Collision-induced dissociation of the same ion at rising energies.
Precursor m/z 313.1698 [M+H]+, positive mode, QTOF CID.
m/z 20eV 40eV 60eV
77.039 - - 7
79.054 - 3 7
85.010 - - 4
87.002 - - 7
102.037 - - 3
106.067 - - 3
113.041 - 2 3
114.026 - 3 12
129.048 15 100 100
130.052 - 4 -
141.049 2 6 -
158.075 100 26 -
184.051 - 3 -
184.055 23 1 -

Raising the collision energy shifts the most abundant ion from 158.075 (C6H12N3S+) to 129.048 (C5H9N2S+).
Which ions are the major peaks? 184.055 C7H10N3OS+; 158.075 C6H12N3S+; 129.048 C5H9N2S+; 114.026 C4H6N2S+
MolecularFormula: C14H24N4O2S
2D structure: CC(C)c1nnc(CNC(=O)NC(C)C2CCOCC2)s1
What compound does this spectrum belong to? 1-[1-(oxan-4-yl)ethyl]-3-{[5-(propan-2-yl)-1,3,4-thiadiazol-2-yl]methyl}urea
